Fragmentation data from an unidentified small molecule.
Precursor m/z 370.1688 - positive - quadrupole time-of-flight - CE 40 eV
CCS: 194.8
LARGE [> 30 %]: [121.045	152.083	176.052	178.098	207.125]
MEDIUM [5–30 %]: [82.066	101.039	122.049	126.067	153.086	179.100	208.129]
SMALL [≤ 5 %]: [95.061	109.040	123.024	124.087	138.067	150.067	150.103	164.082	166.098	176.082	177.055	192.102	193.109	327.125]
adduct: [M+H]+
formula: C19H20FN5O2
groups: methoxy, tertiary amine, aniline nitrogen, benzene ring, piperazine, pyrimidine, aryl fluoride
smiles: COc1ccnc(N2CCN(Cc3ncc(-c4ccc(F)cc4)o3)CC2)n1
